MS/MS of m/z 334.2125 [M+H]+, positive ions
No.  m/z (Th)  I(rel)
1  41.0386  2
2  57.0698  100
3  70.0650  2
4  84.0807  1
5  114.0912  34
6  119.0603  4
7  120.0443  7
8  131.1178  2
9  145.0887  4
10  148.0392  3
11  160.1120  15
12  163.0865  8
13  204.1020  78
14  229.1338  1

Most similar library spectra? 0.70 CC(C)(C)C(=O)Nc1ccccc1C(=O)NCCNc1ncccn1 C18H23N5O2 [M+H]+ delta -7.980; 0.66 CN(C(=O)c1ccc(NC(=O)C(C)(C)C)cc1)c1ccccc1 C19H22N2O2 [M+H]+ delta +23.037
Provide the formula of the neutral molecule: C18H27N3O3
Annotation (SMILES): CC(C)(C)C(=O)Nc1ccccc1C(=O)NCCN1CCOCC1
MS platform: Orbitrap ID-X
Which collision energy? NCE 60
